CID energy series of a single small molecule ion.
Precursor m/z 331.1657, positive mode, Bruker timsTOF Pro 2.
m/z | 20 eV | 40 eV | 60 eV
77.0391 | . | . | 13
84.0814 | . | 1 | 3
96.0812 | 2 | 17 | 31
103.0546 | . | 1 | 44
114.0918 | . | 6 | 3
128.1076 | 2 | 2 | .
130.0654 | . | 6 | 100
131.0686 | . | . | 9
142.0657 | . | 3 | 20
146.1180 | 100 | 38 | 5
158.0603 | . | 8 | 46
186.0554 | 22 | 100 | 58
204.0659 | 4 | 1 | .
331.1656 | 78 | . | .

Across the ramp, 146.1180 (C7H16NO2+) is the base peak at the low end and 130.0654 (C9H8N+) at the high end.
Question: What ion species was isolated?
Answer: [M+H]+
Question: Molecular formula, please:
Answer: C18H22N2O4
Question: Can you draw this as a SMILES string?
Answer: COCC1(CO)CCN(C(=O)c2cnc3cc(C)ccc3c2O)C1
